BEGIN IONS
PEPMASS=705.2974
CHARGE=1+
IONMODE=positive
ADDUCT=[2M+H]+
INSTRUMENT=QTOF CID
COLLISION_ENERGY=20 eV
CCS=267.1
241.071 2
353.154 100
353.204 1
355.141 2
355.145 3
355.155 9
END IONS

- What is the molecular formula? C17H24N2O4S
- What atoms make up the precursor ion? C34H49N4O8S2+
